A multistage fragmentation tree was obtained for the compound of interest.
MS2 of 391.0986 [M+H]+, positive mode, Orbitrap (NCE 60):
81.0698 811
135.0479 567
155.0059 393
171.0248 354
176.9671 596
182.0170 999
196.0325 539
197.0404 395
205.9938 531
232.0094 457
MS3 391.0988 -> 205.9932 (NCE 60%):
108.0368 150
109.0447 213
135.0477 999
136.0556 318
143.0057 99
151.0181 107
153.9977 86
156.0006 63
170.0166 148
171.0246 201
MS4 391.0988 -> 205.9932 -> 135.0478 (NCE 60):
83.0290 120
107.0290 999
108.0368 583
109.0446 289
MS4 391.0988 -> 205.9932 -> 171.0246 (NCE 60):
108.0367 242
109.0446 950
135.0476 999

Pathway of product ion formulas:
C17H22Cl2FN2O3+ -(C9H15NO3)-> C8H7Cl2FN+ -(Cl)-> C8H7ClFN+
Q: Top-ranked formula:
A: C17H21Cl2FN2O3
Q: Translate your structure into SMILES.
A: O=C(NC1CCC(O)CC1)N1CCOC(c2cc(F)c(Cl)cc2Cl)C1
